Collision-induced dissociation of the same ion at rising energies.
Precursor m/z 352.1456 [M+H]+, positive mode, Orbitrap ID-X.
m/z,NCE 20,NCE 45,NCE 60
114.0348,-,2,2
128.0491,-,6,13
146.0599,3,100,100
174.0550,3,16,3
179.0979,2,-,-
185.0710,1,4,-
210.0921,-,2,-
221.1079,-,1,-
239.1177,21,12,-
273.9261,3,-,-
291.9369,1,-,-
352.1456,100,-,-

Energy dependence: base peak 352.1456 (C20H19FN3O2+) at low CE -> 146.0599 (C9H8NO+) at high CE.
{"fragments": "239.1177 C15H15N2O+, 146.0599 C9H8NO+, 128.0491 C9H6N+", "formula": "C20H18FN3O2", "name": "2-(3-{[(5-fluoropyridin-2-yl)oxy]methyl}pyrrolidine-1-carbonyl)quinoline", "smiles": "O=C(c1ccc2ccccc2n1)N1CCC(COc2ccc(F)cn2)C1"}
